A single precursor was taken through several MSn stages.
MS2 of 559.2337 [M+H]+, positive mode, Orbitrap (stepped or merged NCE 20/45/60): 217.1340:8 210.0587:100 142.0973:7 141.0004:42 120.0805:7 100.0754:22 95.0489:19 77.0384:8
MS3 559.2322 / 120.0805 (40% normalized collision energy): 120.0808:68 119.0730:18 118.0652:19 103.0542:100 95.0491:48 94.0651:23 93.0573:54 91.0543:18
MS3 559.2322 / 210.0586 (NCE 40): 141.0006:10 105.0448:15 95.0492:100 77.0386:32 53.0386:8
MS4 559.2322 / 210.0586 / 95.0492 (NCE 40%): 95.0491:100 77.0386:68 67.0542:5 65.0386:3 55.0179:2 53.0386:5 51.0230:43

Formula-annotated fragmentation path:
C26H35N6O6S+, minus C18H25N5O6S gives C8H10N+
C26H35N6O6S+, minus C16H23N5O4 gives C10H12NO2S+
Proposed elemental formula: C26H34N6O6S. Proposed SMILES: NC(N)=NCCCCC(=O)Nc1ccc(CC(NC(=O)C2CCCN2S(=O)(=O)c2ccccc2)C(=O)O)cc1.
